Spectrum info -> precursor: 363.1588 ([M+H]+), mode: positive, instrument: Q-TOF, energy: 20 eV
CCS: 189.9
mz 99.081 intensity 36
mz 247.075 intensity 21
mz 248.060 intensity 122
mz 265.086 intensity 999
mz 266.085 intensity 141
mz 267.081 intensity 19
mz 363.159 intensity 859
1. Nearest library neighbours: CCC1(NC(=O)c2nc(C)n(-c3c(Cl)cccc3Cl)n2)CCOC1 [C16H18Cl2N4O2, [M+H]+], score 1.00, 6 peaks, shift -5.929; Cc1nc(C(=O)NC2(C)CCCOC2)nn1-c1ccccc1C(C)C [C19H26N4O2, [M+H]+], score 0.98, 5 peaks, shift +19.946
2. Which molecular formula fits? C18H23ClN4O2
3. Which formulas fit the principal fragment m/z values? 265.086 C12H14ClN4O+; 248.060 C12H11ClN3O+; 99.081 C6H11O+
4. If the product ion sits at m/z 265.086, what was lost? C6H10O
5. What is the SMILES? CCC1(NC(=O)c2nc(C(C)C)n(-c3ccccc3Cl)n2)CCOC1
